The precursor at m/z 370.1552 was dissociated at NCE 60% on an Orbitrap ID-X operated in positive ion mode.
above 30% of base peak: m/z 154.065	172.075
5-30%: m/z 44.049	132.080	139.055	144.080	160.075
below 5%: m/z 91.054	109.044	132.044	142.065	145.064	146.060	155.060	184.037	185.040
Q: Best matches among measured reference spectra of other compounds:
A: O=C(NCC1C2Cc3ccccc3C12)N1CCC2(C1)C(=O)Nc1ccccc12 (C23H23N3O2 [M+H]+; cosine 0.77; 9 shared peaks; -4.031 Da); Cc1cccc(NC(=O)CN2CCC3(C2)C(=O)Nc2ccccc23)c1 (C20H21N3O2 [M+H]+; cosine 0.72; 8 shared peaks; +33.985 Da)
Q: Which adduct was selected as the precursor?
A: [M+H]+
Q: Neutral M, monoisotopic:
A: 369.1489
Q: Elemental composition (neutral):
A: C20H20FN3O3
Q: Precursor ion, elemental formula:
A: C20H21FN3O3+
Q: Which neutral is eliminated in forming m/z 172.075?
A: C9H11FN2O2
Q: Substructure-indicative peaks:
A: 109.044 = fluorobenzyl
Q: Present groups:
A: lactam, methoxy, urea, benzene ring, pyrrolidine, aryl fluoride
Q: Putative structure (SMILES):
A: COc1cc(F)cc(CNC(=O)N2CCC3(C2)C(=O)Nc2ccccc23)c1
